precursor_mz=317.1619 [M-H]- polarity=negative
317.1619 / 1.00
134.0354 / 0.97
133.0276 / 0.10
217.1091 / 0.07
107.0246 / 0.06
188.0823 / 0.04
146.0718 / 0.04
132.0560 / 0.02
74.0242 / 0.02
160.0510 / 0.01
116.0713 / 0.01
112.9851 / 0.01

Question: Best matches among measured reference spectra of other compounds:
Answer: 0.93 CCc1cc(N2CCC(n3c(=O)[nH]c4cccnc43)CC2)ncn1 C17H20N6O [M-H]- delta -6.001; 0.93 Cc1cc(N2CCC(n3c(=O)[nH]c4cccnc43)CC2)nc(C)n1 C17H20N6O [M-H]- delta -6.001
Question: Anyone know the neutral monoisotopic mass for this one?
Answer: 318.1692
Question: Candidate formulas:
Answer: C16H22N4O3 (0.0 ppm), C13H26ClF3N2O (+1.9 ppm), C10H23N8O2P (+3.2 ppm); 14 CHNOPSFCl formulas within 5 ppm
Question: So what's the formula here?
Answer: C16H22N4O3
Question: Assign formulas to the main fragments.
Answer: 217.1091 C11H13N4O-; 134.0354 C6H4N3O-; 133.0276 C6H3N3O-
Question: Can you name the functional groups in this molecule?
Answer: amide; pyridine; piperidine; imidazole
Question: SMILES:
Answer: CCCOCC(=O)N1CCC(n2c(=O)[nH]c3cccnc32)CC1
Question: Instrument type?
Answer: Orbitrap ID-X
Question: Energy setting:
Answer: stepped or merged NCE 20/45/60
